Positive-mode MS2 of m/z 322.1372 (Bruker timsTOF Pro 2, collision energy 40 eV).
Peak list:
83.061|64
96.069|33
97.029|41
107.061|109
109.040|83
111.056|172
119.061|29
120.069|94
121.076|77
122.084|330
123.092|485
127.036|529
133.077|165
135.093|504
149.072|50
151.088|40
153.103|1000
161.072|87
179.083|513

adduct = [M+H]+
neutral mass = 321.1289
precursor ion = C16H18F2N3O2+
fragments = 179.083 C9H11N2O2+, 127.036 C7H5F2+, 123.092 C7H11N2+
formula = C16H17F2N3O2
rdbe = 9
groups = amide, benzene ring, imidazole, aryl fluoride
smiles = Cn1ccnc1C1OCCC1C(=O)NCc1ccc(F)c(F)c1
name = (2R,3R)-N-[(3,4-difluorophenyl)methyl]-2-(1-methyl-1H-imidazol-2-yl)oxolane-3-carboxamide
